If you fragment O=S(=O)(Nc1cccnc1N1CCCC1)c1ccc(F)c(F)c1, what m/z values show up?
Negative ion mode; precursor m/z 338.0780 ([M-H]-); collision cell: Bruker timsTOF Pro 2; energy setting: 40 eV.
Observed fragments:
s [>30%]: [113.022 162.104 176.983 338.080]
m [5-30%]: [129.016 274.117]
w [<5%]: [93.015 203.042]
CCS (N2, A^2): 171.8
